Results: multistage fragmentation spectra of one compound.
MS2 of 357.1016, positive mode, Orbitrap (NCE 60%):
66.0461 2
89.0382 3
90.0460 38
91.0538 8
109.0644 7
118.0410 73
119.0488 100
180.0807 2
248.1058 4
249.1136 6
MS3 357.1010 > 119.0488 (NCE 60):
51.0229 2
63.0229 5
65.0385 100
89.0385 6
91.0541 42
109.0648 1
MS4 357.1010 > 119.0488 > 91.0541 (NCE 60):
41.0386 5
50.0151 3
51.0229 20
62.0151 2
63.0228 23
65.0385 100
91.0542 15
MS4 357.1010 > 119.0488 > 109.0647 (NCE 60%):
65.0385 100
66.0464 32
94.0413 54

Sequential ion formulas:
C17H17N4O3S+ -(C9H10N4O2S)-> C8H7O+ -(CO)-> C7H7+
- Anyone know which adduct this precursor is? [M+H]+
- What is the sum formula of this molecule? C17H16N4O3S
- Translate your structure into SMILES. CS(=O)(=O)Cc1ccc(C(=O)Nc2cccc(-c3ncn[nH]3)c2)cc1
